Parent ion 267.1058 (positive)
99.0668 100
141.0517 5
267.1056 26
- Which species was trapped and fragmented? [M+H]+
- Assigned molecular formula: C12H12F2N4O
- For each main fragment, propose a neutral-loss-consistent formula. 141.0517 C8H7F2+, 99.0668 C3H7N4+
- Substructures: amide; benzene ring; aryl fluoride
- Enter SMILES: Cn1cnnc1NC(=O)CCc1ccc(F)cc1F
- Name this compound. 3-(2,4-difluorophenyl)-N-(4-methyl-4H-1,2,4-triazol-3-yl)propanamide
- Instrument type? Bruker timsTOF Pro 2
- Which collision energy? 20 eV
- CCS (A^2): 153.1
